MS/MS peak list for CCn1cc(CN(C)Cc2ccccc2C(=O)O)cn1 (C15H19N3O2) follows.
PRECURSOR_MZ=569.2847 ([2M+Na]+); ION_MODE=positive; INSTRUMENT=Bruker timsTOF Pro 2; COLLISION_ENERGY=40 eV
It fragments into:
mz	rel. int.	label
109.075	3	C6H9N2+
157.027	9	C8H6NaO2+
170.057	3	C9H9NNaO+
186.054	8
296.137	100	C15H19N3NaO2+
Ion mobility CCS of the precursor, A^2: 235.2
